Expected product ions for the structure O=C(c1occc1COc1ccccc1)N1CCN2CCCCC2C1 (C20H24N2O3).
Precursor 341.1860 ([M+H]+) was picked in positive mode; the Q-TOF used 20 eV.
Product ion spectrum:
ABUNDANT	247.145, 341.187
LESS ABUNDANT	137.108, 138.116
LOW ABUNDANCE	141.139, 201.056, 323.177
CCS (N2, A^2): 172.2
